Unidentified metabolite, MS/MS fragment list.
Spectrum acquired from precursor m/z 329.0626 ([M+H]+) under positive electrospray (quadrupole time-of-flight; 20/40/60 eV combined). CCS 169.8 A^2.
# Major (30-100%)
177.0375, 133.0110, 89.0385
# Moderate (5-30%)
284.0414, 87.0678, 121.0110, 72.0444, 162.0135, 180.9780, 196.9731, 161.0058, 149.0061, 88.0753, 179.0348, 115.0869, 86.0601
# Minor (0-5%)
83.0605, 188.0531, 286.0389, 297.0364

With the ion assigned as [M+H]+, the free molecule has mass 329.0626 - 1.0073 = 328.0553.
Mass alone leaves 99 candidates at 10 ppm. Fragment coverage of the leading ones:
C11H10F2N6O2S -0.2 ppm, 93%
C13H16N2O4S2 +0.5 ppm, 99%
C9H12F3N4O4P +1.5 ppm, 95%
C12H14FN4O2PS -1.8 ppm, 94%
Consensus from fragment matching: C13H16N2O4S2 (+0.5 ppm error, RDBE 7).
Here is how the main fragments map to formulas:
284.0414 C12H14NO3S2+, loss of formamide (or NH3 + CO) (CH3NO)
196.9731 C8H5O2S2+, loss of C5H12N2O2
180.9780 C8H5OS2+, loss of C5H12N2O3
133.0110 C8H5S+, loss of C5H12N2O4S
88.0753 C4H10NO+, loss of C9H7NO3S2
87.0678 C4H9NO+, loss of C9H8NO3S2
72.0444 C3H6NO+, loss of C10H11NO3S2
Annotation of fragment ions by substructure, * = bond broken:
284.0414 *C(COC)N(C)S(=O)(=O)c1cc2ccccc2s1
196.9731 *S(=O)(=O)c1cc2ccccc2s1
133.0110 *c1cc2ccccc2s1
88.0753 *C(COC)N(*)C
Identified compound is (2S)-3-methoxy-2-(N-methyl-1-benzothiophene-2-sulfonamido)propanamide; C13H16N2O4S2; C(COC)(C(N)=O)N(C)S(=O)(=O)c1cc2ccccc2s1
